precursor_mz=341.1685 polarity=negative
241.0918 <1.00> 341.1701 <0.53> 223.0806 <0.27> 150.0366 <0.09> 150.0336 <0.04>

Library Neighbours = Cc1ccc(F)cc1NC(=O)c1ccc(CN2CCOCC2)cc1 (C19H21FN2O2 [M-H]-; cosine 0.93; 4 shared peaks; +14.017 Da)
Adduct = [M-H]-
Formula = C20H23FN2O2
Fragments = 241.0918 C15H12FNO-, 223.0806 C15H10FN-, 150.0366 C8H5FNO-
Smiles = Cc1ccc(F)cc1NC(=O)c1ccc(CN2CCOC(C)C2)cc1
Name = N-(5-fluoro-2-methylphenyl)-4-[(2-methylmorpholin-4-yl)methyl]benzamide
Instrument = Bruker timsTOF Pro 2
Collision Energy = 40 eV
Ccs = 193.2
